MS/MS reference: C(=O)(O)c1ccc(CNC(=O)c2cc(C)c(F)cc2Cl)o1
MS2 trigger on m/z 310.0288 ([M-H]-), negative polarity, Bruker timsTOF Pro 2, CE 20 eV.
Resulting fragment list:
big peaks (>30%): 230.0621	266.0394
mid-size peaks (5-30%): 186.0125	202.0675
small peaks (<5%): 310.0273
Ion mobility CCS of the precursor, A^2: 167.9
